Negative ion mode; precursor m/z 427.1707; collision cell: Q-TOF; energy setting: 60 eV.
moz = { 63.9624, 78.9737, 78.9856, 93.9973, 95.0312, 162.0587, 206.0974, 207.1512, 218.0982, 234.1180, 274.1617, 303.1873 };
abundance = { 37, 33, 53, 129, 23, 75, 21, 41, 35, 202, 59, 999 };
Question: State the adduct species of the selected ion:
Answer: [M+HCOO]-
Question: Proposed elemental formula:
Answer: C19H27FN2O3S
Question: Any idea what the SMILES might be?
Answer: CS(=O)(=O)N1CCCC(C(=O)NC(c2ccc(F)cc2)C2CCCC2)C1
